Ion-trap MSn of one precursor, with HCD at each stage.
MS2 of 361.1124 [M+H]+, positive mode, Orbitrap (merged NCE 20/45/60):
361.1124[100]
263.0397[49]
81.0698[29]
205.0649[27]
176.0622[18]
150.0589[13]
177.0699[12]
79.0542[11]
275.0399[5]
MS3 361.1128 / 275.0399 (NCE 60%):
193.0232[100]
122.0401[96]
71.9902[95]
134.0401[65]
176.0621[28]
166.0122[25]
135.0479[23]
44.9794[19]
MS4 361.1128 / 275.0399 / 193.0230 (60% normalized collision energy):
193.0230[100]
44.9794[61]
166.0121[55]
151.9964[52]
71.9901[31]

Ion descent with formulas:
C17H18FN4O2S+, minus C5H10O gives C12H8FN4OS+
Q: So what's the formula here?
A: C17H17FN4O2S
Q: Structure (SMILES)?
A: O=c1c2nnc(SCC3CCCOC3)n2ccn1-c1ccc(F)cc1
